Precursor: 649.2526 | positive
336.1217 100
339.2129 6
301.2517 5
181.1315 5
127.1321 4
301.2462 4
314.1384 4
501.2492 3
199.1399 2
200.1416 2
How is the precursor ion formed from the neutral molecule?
[2M+Na]+
Neutral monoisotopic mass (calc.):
313.1314
Elemental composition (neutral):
C18H19NO4
Putative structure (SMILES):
COC(=O)C1(c2ccccc2)CCN(C(=O)c2ccoc2)CC1
So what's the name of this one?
methyl 1-(furan-3-carbonyl)-4-phenylpiperidine-4-carboxylate
MS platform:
Bruker timsTOF Pro 2
Which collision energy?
60 eV
CCS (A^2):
246.7
